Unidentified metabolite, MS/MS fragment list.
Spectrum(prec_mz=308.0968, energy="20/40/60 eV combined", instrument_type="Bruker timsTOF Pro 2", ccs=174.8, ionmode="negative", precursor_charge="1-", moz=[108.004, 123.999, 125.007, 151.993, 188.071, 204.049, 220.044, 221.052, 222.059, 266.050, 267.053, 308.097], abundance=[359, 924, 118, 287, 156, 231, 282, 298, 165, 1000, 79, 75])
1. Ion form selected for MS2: [M-H]-
2. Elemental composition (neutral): C15H19NO4S
3. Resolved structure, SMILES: CC(C)S(=O)c1ccc(C(=O)N2CCCC2C(=O)O)cc1
